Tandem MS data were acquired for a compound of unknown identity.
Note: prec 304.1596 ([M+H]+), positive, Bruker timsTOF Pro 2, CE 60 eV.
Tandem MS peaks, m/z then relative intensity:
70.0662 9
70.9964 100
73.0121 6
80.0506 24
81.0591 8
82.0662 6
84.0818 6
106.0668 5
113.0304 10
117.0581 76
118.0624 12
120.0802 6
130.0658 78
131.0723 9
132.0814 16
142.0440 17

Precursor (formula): C15H22N5S+. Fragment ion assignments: 130.0658 C9H8N+, 117.0581 C8H7N+, 80.0506 C5H6N+. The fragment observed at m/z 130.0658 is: C9H8N+. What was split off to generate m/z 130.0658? C6H14N4S. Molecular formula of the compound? C15H21N5S. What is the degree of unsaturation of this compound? 8. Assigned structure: CN(Cc1csnn1)CC1CCN(C)C1c1cccnc1.
